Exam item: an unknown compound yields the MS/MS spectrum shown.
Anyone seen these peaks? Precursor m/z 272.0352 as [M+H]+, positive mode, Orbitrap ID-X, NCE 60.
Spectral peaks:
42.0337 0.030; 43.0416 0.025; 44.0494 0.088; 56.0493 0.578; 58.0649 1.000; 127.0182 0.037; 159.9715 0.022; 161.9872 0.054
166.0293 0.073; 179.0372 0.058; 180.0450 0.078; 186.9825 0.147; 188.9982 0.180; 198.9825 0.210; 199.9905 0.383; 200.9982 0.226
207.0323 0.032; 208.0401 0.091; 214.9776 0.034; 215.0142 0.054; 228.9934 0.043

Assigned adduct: [M+H]+. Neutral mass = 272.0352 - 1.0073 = 271.0279 Da.
My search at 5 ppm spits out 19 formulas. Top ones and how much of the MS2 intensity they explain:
C11H11Cl2N3O 0.0 ppm, 99%
C7H14NO6PS -0.1 ppm, 98%
C10H11ClN3O2P +0.7 ppm, 100%
C8H14ClNO5S -0.7 ppm, 98%
Candidate C11H11Cl2N3O preferred (0.0 ppm, RDBE 7); candidates such as C10H11ClN3O2P achieve the same coverage only with more heteroatom kinds.
Annotated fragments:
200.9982 C8H7Cl2N2+, loss of C3H5NO
198.9825 C8H5Cl2N2+, loss of C3H7NO
188.9982 C7H7Cl2N2+, loss of C4H5NO
186.9825 C7H5Cl2N2+, loss of C4H7NO
180.0450 C9H9ClN2+, loss of C2H3ClNO
179.0372 C9H8ClN2+, loss of C2H4ClNO
58.0649 C3H8N+, loss of C8H4Cl2N2O
56.0493 C3H6N+, loss of C8H6Cl2N2O
44.0494 C2H6N+, loss of C9H6Cl2N2O
Portions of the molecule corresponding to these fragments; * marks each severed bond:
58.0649 *CCNC*
56.0493 *CCNC*
Likely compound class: Carboxylic acids and derivatives / Amino acids, peptides, and analogues
Confirmed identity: (Rac)-WAY-161503, C11H11Cl2N3O, O=C1Nc2cc(Cl)c(Cl)cc2N2CCNCC12
